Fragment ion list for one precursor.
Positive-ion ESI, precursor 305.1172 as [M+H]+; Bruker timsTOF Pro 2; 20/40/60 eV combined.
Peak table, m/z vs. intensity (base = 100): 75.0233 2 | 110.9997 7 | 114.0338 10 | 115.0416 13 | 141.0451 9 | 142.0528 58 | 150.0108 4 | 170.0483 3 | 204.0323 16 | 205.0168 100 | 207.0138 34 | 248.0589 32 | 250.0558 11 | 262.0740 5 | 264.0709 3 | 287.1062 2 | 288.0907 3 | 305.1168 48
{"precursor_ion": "C15H18ClN4O+", "formula": "C15H17ClN4O", "groups": "amide, secondary amine, benzene ring, piperazine, pyrazole, aryl chloride", "smiles": "CC1CNCCN1C(=O)c1ccn(-c2ccccc2Cl)n1"}
